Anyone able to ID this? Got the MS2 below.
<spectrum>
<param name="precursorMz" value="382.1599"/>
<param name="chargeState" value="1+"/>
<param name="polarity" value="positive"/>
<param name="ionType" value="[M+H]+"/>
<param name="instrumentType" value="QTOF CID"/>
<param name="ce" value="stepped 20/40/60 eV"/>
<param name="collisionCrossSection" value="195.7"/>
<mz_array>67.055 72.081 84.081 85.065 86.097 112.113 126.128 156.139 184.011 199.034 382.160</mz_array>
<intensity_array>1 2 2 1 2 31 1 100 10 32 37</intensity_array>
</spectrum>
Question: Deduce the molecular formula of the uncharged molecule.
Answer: C18H24FN3O3S
Question: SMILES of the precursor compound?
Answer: c1c(F)cc(OC)c2nc(NC(=O)C(NC3CCOCC3)C(C)C)sc12
